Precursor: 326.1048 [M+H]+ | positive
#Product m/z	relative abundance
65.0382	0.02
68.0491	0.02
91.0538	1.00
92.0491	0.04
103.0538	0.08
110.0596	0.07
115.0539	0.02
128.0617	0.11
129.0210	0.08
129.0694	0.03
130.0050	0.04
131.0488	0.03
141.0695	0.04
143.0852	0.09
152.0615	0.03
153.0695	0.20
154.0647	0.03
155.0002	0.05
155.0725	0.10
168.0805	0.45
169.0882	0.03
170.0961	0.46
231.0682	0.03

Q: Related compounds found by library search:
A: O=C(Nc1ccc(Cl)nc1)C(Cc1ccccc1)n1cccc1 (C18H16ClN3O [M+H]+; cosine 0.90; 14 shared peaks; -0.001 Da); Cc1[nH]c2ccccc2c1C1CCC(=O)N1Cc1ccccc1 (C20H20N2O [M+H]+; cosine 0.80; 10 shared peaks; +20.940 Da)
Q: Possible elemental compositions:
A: C18H16ClN3O (-2.0 ppm), C11H13ClFN9 (+2.7 ppm), C7H18ClF2N5O5 (+3.3 ppm), C19H11N5O (+3.6 ppm); 26 CHNOPSFCl formulas within 5 ppm
Q: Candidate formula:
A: C18H16ClN3O
Q: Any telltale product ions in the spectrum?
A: 91.0538 = benzyl/tropylium
Q: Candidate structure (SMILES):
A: O=C(Nc1ccc(Cl)cn1)C(Cc1ccccc1)n1cccc1
Q: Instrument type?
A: Orbitrap ID-X
Q: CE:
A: NCE 60
